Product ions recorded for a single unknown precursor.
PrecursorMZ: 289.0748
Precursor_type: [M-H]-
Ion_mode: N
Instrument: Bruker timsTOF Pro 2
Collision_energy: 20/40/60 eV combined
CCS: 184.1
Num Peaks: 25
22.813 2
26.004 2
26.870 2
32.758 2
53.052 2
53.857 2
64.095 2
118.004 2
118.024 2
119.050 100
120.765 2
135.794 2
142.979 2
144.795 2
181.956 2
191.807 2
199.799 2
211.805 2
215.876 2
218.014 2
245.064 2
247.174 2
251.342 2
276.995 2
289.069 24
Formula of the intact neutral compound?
C15H15ClN2O2
Groups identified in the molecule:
amide; phenol; benzene ring; pyridine; aryl chloride
Output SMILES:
CC(c1cccc(O)c1)N(C)C(=O)c1ccncc1Cl
